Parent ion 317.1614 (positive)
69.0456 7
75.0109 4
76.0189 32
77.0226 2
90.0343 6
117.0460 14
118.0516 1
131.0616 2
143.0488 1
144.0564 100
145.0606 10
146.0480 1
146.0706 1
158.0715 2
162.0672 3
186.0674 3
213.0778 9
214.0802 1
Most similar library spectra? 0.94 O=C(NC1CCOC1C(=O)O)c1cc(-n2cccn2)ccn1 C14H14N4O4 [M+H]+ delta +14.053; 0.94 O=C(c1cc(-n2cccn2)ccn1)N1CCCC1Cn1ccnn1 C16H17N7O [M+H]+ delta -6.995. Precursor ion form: [M+H]+. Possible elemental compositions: C16H20N4O3 (+1.8 ppm), C10H21N8O2P (+5.1 ppm), C10H22F2N4O5 (-5.4 ppm), C13H24N4O3S (-8.8 ppm); 36 CHNOPSFCl formulas within 10 ppm. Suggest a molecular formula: C16H20N4O3. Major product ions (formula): 144.0564 C8H6N3+; 117.0460 C7H5N2+; 76.0189 C5H2N+. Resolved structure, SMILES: COCC1CC(OC)CN1C(=O)c1cc(-n2cccn2)ccn1. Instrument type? Bruker timsTOF Pro 2. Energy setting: 60 eV. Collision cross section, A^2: 173.7.
